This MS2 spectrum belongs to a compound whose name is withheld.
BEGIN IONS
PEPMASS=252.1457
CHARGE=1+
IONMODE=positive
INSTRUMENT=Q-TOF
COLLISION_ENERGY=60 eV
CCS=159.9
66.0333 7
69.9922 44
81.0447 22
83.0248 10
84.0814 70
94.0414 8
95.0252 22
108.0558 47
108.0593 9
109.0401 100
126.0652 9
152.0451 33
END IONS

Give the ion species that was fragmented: [M+H]+
Neutral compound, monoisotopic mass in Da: 251.1382
What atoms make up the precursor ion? C11H18N5O2+
Which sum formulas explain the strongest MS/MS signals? 109.0401 C5H5N2O+; 95.0252 C4H3N2O+; 84.0814 C5H10N+
Peak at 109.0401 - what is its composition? C5H5N2O+
Q: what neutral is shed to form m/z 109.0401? C6H13N3O
What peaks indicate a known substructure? 84.0814 = tetrahydropyridinium (piperidine type)
Predicted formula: C11H17N5O2
rdbe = 6
Which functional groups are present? methoxy; secondary amine; urea; piperidine; pyrimidine
Proposed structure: COc1nccc(NC(=O)NC2CCCNC2)n1
